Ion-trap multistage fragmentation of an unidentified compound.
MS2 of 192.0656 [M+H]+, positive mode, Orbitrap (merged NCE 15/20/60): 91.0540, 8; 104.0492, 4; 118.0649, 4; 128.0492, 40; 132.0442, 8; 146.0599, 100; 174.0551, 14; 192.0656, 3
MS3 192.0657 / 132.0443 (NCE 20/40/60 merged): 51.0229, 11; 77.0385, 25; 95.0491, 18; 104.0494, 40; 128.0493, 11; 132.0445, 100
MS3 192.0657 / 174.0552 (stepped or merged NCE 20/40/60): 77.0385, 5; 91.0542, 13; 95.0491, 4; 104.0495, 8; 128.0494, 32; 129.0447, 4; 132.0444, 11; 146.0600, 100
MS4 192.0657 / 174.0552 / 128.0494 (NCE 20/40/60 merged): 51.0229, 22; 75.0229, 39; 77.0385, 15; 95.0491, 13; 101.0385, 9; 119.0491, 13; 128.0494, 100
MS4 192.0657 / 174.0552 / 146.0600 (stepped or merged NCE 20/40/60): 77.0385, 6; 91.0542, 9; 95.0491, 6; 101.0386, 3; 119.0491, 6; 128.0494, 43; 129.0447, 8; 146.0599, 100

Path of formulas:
C10H10NO3+, minus C2H4O2 gives C8H6NO+
C10H10NO3+, minus H2O gives C10H8NO2+, minus CH2O2 gives C9H6N+
C10H10NO3+, minus H2O gives C10H8NO2+, minus CO gives C9H8NO+
{"formula": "C10H9NO3", "smiles": "O=C(O)CC1C(=O)Nc2ccccc21", "name": "Oxindole-3-acetic acid"}
